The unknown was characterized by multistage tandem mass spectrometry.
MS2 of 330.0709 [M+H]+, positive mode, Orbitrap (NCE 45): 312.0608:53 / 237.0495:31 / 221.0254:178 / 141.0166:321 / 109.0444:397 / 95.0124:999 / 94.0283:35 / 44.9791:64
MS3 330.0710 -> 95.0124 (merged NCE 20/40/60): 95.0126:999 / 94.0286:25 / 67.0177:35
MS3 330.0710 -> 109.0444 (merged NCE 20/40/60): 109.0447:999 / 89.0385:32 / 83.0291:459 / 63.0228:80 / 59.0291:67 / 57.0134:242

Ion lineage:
C16H13FN3O2S+ -(C11H10FN3S)-> C5H3O2+
C16H13FN3O2S+ -(C9H7N3O2S)-> C7H6F+
{"formula": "C16H12FN3O2S", "smiles": "O=C(Nc1ccc(SCc2ccccc2F)nn1)c1ccco1"}
